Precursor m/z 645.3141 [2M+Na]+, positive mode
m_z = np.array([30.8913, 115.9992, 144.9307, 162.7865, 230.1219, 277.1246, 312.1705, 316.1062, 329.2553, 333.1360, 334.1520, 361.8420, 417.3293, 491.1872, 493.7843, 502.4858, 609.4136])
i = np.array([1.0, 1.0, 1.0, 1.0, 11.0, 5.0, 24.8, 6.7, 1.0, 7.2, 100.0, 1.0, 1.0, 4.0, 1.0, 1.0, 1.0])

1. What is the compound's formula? C18H21N3O2
2. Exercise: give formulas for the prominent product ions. 334.1520 C18H21N3NaO2+
3. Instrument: Bruker timsTOF Pro 2
4. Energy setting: 20 eV
5. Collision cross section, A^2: 247.2
